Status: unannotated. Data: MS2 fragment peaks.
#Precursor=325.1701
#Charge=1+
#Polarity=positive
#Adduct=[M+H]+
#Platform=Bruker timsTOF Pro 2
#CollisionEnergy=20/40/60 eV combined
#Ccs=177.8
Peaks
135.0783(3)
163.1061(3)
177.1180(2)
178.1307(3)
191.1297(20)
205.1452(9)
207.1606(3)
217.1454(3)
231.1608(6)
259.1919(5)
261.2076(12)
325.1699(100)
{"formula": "C15H24N4O2S", "smiles": "C1CCN(c2cc(N3CCC(C)S(=O)(=O)CC3)ncn2)CC1", "name": "7-methyl-4-[6-(piperidin-1-yl)pyrimidin-4-yl]-1lambda6,4-thiazepane-1,1-dione"}
